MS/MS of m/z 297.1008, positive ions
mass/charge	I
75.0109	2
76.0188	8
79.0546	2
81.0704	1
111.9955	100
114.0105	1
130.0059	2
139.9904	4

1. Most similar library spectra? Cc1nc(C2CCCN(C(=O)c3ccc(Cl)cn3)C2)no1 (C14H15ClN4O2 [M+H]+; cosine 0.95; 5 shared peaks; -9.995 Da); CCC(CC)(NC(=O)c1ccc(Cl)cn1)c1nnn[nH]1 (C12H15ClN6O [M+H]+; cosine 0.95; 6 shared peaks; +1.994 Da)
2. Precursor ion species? [M+H]+
3. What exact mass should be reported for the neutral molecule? 296.0928
4. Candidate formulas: C13H9FN8 (+0.3 ppm), C14H17ClN2O3 (+2.5 ppm), C13H22Cl2O3 (-3.6 ppm), C14H20Cl2F2 (+8.5 ppm), C10H18F5O2P (-9.9 ppm); 42 CHNOPSFCl formulas within 10 ppm
5. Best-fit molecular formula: C14H17ClN2O3
6. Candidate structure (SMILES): COC(=O)CC1CCCCN1C(=O)c1cc(Cl)ccn1
7. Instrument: Bruker timsTOF Pro 2
8. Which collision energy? 60 eV
9. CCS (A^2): 163.1
